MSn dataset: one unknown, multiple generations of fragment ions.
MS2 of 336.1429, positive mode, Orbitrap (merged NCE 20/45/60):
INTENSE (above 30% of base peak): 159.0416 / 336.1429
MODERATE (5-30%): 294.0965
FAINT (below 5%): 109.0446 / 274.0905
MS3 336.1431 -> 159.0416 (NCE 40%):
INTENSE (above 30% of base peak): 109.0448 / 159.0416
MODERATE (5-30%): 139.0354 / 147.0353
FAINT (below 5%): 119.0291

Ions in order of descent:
C16H17F3N5+ -(C8H11N5)-> C8H6F3+
What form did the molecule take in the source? [M+H]+
Molecular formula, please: C16H16F3N5
What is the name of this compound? Longdaysin
Which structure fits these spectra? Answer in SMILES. c1nc2c(NCc3cccc(C(F)(F)F)c3)ncnc2n1C(C)C
